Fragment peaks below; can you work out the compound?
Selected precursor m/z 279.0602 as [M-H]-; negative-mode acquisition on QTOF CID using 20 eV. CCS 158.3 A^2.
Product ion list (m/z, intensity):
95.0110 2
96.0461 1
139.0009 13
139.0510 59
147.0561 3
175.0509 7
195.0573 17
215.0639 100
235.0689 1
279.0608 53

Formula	C10H11F3N2O4
Smiles	Cc1nc(C)c(C(=O)NC(CC(=O)O)C(F)(F)F)o1
Name	3-[(2,4-dimethyl-1,3-oxazol-5-yl)formamido]-4,4,4-trifluorobutanoic acid
